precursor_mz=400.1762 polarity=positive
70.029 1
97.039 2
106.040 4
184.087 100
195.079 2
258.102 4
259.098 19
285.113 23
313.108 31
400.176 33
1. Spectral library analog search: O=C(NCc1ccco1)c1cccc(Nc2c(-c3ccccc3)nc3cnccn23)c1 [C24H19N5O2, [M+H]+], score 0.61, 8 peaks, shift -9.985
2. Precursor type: [M+H]+
3. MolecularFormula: C23H21N5O2
4. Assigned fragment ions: 313.108 C19H13N4O+, 285.113 C18H13N4+
5. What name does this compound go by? N-[3-(MORPHOLINE-4-CARBONYL)PHENYL]-2-PHENYLIMIDAZO[1,2-A]PYRAZIN-3-AMINE
6. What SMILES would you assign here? O=C(c1cccc(Nc2c(-c3ccccc3)nc3cnccn23)c1)N1CCOCC1
7. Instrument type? Orbitrap ID-X
8. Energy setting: NCE 45%
